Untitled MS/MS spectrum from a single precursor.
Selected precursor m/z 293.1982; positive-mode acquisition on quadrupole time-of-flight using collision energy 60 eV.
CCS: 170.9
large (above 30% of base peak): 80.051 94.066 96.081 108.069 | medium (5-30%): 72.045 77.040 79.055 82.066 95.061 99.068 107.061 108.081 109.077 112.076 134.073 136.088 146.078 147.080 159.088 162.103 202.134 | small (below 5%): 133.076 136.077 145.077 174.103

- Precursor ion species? [M+H]+
- Predicted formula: C15H24N4O2
- Structure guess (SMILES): n1cnc(CN2CCCC(O)(CC(=O)N(C)C)C2)cc1C
- Annotated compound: 2-{3-hydroxy-1-[(6-methylpyrimidin-4-yl)methyl]piperidin-3-yl}-N,N-dimethylacetamide
